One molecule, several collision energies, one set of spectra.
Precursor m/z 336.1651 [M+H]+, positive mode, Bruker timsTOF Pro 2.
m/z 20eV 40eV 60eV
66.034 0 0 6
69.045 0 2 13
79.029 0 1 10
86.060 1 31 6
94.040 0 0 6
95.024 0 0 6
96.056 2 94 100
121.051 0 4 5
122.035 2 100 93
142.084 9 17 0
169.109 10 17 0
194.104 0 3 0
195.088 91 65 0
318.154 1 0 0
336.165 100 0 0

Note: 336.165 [C13H21F3N5O2+] is the top peak at low CE, replaced by 96.056 [C4H6N3+] once the energy is high.
- Write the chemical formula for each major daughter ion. 195.088 C8H11N4O2+, 169.109 C7H13N4O+, 142.084 C5H11F3N+, 122.035 C5H4N3O+, 96.056 C4H6N3+, 86.060 C4H8NO+, 69.045 C3H5N2+
- Molecular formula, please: C13H20F3N5O2
- 2D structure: CCC(C)(NC(=O)Nc1ccn(CC(=O)N(C)C)n1)C(F)(F)F
